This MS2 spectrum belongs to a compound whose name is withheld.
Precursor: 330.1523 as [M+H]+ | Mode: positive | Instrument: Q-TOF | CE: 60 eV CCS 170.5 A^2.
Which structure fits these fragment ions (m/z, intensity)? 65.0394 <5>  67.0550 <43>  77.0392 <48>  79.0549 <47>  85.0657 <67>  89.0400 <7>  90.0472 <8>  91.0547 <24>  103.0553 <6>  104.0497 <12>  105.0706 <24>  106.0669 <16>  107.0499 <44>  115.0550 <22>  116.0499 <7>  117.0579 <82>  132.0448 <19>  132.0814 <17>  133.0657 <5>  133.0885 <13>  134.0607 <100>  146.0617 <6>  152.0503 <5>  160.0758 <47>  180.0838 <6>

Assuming [M+H]+, subtracting the adduct gives 330.1523 - 1.0073 = 329.1450 Da for the neutral.
43 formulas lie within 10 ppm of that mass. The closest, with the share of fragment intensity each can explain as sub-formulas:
C19H23NO2S +0.2 ppm, 100%
C16H21F2NO4 +3.5 ppm, 100%
C14H18F3N5O -4.0 ppm, 100%
C19H20FNO3 +7.0 ppm, 100%
C16H21F2NO4 and C19H23NO2S explain the fragments about equally well. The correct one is C16H21F2NO4 (+3.5 ppm, RDBE 6).
Breaking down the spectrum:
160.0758 C10H10NO+, loss of C6H12F2O3
152.0503 C8H7FNO+, loss of C8H15FO3
133.0885 C9H11N+, loss of C7H11F2O4
132.0448 C8H6NO+, loss of C8H16F2O3
116.0499 C8H6N+, loss of C8H16F2O4
104.0497 C7H6N+, loss of C9H16F2O4
91.0547 C7H7+, loss of C9H15F2NO4
85.0657 C5H9O+, loss of C11H13F2NO3
67.0550 C5H7+, loss of C11H15F2NO4
Substructure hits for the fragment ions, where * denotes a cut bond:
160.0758 *c1cccc(C)c1NC(=O)C(*)C
132.0448 *C(=O)Nc1c(*)cccc1C
104.0497 *Nc1c(*)cccc1C
91.0547 *c1cccc(C)c1*
Best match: N-[2-(difluoromethoxy)-6-methylphenyl]-2-[(oxolan-2-yl)methoxy]propanamide (C16H21F2NO4), SMILES Cc1cccc(OC(F)F)c1NC(=O)C(C)OCC1CCCO1
